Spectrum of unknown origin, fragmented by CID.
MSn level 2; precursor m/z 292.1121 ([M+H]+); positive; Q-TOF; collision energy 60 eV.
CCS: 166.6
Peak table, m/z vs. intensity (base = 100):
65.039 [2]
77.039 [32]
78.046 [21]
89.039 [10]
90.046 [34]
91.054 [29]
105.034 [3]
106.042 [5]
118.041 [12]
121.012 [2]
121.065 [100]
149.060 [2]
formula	C14H17N3O2S
smiles	COC(=O)c1ccc(CSc2nc(C(C)C)n[nH]2)cc1
